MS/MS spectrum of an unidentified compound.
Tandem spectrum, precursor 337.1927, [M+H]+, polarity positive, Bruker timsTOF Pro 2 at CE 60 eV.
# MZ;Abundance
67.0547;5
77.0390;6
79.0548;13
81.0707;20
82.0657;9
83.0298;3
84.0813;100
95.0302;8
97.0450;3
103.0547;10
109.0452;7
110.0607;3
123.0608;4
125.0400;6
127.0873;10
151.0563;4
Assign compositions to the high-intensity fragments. 127.0873 C6H11N2O+, 84.0813 C5H10N+, 81.0707 C6H9+. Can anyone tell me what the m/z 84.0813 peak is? C5H10N+. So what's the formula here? C18H25FN2O3. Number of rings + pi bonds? 7. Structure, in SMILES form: C1(O)CCC(NC(=O)N2CCCC2COc2ccc(F)cc2)CC1.
